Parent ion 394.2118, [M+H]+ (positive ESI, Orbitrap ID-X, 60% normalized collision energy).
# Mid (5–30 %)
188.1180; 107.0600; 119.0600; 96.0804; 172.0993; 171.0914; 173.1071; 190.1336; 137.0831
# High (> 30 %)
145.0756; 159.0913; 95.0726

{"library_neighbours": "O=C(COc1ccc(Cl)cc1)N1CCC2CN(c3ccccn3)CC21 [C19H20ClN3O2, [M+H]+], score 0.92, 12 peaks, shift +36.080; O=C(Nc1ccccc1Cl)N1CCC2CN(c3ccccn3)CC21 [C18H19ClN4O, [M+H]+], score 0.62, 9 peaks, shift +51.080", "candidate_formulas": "C23H27N3O3 (-1.8 ppm), C16H24FN9O2 (+2.1 ppm), C14H29FN7O3P (-2.1 ppm), C23H30ClF2N (+2.6 ppm); 30 CHNOPSFCl formulas within 5 ppm", "formula": "C23H27N3O3", "fragments": "159.0913 C10H11N2+; 145.0756 C9H9N2+; 95.0726 C6H9N+", "groups": "amide; benzene ring; pyridine; pyrrolidine", "smiles": "c1ccc(OCC(=O)N2CCC3CN(c4ccccn4)CC32)c2c1CC(C)(C)O2"}
